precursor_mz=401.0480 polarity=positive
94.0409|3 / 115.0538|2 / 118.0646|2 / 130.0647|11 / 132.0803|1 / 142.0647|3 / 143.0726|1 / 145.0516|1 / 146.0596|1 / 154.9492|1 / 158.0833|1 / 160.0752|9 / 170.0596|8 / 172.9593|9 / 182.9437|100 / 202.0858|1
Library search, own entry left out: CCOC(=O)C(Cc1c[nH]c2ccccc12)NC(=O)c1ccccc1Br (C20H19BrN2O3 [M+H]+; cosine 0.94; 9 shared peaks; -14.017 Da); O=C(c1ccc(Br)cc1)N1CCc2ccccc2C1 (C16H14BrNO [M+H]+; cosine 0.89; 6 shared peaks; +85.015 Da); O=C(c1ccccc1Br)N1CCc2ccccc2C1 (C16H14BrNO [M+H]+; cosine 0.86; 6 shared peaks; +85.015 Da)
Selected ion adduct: [M+H]+
Give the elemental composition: C19H17BrN2O3
Major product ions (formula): 182.9437 C7H4BrO+, 170.0596 C11H8NO+, 160.0752 C10H10NO+, 130.0647 C9H8N+
Assign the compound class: Benzoic acids and derivatives
Putative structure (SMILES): COC(=O)C(Cc1c[nH]c2ccccc12)NC(=O)c1ccc(Br)cc1
Which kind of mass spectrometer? Orbitrap ID-X
CE: NCE 60%
